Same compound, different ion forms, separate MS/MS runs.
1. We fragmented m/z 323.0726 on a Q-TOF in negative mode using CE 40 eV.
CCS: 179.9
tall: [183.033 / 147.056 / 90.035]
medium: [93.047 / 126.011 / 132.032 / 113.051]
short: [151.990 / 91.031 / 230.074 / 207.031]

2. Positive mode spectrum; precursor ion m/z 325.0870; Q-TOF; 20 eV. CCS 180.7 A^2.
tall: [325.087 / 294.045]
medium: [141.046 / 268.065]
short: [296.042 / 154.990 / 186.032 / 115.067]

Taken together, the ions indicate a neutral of 324.0799 from 323.0726 as [M-H]-, 324.0797 from 325.0870 as [M+H]+.
{"formula": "C14H14ClFN4O2", "fragments": "from the [M-H]- precursor, 183.033 C8H8ClN2O-, 147.056 C8H7N2O-, 126.011 C6H5ClN-, 113.051 C5H6FN2-, 90.035 C6H4N-", "smiles": "CNC(=O)c1ccc(NC(=O)c2cnn(CCF)c2)cc1Cl"}
